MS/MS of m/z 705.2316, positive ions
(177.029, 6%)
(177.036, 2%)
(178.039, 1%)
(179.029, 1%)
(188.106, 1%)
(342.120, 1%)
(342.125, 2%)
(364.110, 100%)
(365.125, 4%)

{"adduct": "[2M+Na]+", "neutral_mass": "341.1198", "formula": "C18H19N3O2S", "smiles": "C(Sc1nnc(C)n1CC=C)c1cc(=O)oc2cc(C)c(C)cc12", "name": "6,7-dimethyl-4-({[5-methyl-4-(prop-2-en-1-yl)-4H-1,2,4-triazol-3-yl]sulfanyl}methyl)-2H-chromen-2-one", "instrument": "Bruker timsTOF Pro 2", "collision_energy": "stepped 20/40/60 eV", "ccs": "257.0"}
